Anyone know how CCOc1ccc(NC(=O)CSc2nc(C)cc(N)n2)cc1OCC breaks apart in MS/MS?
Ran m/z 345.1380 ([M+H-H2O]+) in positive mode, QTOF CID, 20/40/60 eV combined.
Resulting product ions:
77.0387 <140>
92.0258 <56>
107.0493 <92>
135.0445 <1000>
204.1022 <41>
345.1389 <261>
